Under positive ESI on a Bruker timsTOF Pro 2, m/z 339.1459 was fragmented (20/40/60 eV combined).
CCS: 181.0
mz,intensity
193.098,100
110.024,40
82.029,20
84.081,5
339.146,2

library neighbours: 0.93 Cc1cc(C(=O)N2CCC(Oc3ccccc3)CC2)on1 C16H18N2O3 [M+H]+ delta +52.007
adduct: [M+H]+
neutral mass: 338.1379
formula: C18H18N4O3
groups: amide, benzene ring, piperidine
smiles: Cc1cc(C(=O)N2CCCCC2c2nc(-c3ccccc3)no2)on1
